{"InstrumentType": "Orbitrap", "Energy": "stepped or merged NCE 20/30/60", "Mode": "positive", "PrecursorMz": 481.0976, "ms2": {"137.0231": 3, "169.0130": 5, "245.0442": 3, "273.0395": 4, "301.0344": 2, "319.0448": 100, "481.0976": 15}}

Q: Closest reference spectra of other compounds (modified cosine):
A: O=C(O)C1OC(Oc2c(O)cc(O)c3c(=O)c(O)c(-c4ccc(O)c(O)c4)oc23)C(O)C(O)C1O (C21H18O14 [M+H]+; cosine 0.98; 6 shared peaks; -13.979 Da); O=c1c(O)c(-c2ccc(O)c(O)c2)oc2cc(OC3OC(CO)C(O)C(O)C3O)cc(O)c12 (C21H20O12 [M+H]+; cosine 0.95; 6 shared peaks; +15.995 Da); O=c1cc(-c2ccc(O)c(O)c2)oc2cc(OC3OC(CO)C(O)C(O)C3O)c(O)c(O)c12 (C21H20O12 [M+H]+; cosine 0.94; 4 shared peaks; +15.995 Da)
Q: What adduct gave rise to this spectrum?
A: [M+H]+
Q: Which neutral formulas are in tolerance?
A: C21H20O13 (-0.1 ppm), C17H17ClN8O7 (-1.1 ppm), C24H21N2O5PS (-1.2 ppm), C12H25ClF4N4O5S2 (+2.5 ppm); 247 CHNOPSFCl formulas within 5 ppm
Q: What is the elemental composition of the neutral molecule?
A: C21H20O13
Q: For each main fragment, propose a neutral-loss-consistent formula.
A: 319.0448 C15H11O8+; 273.0395 C14H9O6+
Q: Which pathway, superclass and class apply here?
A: Shikimates and Phenylpropanoids > Flavonoids
Q: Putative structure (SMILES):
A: O=c1c(O)c(-c2ccc(O)c(O)c2)oc2c(OC3OC(CO)C(O)C(O)C3O)c(O)cc(O)c12
Q: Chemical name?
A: Gossypin
Q: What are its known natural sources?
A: Phedimus kamtschaticus
